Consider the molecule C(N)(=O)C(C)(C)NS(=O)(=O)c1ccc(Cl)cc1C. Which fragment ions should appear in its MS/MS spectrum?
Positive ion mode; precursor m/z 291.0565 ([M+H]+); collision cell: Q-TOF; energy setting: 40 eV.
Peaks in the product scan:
big peaks [> 30 %]: 125.0151 [C7H6Cl+]
mid-size peaks [5–30 %]: 127.0170; 89.0382 [C7H5+]
small peaks [≤ 5 %]: 155.0217; 153.0185; 110.0205; 98.9999
